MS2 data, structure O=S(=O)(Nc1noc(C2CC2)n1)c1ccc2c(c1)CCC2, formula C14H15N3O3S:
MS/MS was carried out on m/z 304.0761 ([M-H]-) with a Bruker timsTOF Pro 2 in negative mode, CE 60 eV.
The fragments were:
strong (>30%): 63.9633 [O2S-] 117.0714 [C9H9-] 181.0343 [C9H9O2S-] 221.0390
medium (5-30%): 133.0633 133.0677
